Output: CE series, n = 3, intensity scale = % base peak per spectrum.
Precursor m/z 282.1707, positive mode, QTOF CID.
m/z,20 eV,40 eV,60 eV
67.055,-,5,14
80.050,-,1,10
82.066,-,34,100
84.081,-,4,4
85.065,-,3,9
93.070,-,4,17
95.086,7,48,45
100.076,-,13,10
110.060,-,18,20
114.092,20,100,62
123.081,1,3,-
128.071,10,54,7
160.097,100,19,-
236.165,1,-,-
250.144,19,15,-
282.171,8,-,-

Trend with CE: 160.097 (C7H14NO3+) dominant early, 82.066 (C5H8N+) dominant late.
Which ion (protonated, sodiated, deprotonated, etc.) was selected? [M+H]+. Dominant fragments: 250.144 C14H20NO3+, 160.097 C7H14NO3+, 128.071 C6H10NO2+, 114.092 C6H12NO+, 110.060 C6H8NO+, 100.076 C5H10NO+, 95.086 C7H11+, 93.070 C7H9+. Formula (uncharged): C15H23NO4. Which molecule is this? 1-[2-(cyclohex-1-en-1-yl)acetyl]-2-(methoxymethyl)pyrrolidine-2-carboxylic acid. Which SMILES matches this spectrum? COCC1(C(=O)O)CCCN1C(=O)CC1=CCCCC1.
